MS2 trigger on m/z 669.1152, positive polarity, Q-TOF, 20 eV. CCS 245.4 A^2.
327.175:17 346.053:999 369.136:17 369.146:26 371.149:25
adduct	[2M+Na]+
formula	C15H14FNO4S
